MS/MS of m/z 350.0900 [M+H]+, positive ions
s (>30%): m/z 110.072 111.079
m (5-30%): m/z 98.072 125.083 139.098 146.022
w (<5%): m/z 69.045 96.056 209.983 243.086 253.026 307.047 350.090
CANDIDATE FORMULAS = C12H14F3N5O2S (+2.0 ppm), C10H16F4N3O4P (+3.6 ppm), C7H15ClF3N9S (+4.4 ppm), C8H21FN5O3PS2 (+5.7 ppm); 100 CHNOPSFCl formulas within 10 ppm
FORMULA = C12H14F3N5O2S
FRAGMENTS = 146.022 C6H3F3N+; 125.083 C5H9N4+; 110.072 C5H8N3+
SMILES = Cc1nnc(CN(C)S(=O)(=O)c2ccc(C(F)(F)F)nc2)n1C
INSTRUMENT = Bruker timsTOF Pro 2
COLLISION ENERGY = 40 eV
CCS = 176.1
